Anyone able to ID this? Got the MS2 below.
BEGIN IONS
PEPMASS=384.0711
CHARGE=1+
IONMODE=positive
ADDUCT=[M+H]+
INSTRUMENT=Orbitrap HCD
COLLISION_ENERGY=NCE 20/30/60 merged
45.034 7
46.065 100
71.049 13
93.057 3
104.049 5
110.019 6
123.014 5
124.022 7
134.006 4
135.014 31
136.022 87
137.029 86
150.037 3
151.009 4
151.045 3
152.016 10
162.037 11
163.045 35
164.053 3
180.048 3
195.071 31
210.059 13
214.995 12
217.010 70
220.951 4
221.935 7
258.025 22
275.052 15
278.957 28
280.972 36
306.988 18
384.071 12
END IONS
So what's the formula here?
C12H21N3O5S3
How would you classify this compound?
Thienothiazines
Exam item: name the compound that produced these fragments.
Brinzolamide
Structure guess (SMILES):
CCNC1CN(CCCOC)S(=O)(=O)c2sc(S(N)(=O)=O)cc21
